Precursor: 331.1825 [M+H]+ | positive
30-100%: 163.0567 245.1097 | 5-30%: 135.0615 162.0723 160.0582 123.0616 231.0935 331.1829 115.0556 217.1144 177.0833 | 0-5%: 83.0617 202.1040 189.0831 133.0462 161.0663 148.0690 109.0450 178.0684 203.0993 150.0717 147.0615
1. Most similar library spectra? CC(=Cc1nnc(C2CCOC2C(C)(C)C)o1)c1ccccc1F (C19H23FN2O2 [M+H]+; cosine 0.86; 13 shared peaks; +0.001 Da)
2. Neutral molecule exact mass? 330.1744
3. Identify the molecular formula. C19H23FN2O2
4. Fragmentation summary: 245.1097 C14H14FN2O+, 231.0935 C13H12FN2O+, 217.1144 C13H14FN2+, 135.0615 C9H8F+, 123.0616 C8H8F+
5. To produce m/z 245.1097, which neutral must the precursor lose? C5H10O
6. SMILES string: Cc1cc(C=Cc2nnc(C3CCOC3C(C)(C)C)o2)ccc1F
7. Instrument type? Bruker timsTOF Pro 2
8. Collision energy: 40 eV
9. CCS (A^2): 189.7
